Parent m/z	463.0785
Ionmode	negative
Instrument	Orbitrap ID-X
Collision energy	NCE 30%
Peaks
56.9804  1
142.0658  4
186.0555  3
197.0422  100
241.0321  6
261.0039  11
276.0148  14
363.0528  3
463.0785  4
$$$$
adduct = [M-H]-
neutral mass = 464.0864
precursor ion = C24H19N2O4S2-
fragments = 276.0148 C13H10NO2S2-; 261.0039 C13H9O2S2-; 186.0555 C11H8NO2-; 142.0658 C10H8N-
formula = C24H20N2O4S2
rdbe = 16
class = Carboxylic acids and derivatives / Amino acids, peptides, and analogues
groups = carboxylic acid; sulfonamide; benzene ring; indole; thiophene; alkyne
smiles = Cc1ccc(C#Cc2ccc(S(=O)(=O)NC(Cc3c[nH]c4ccccc34)C(=O)O)s2)cc1
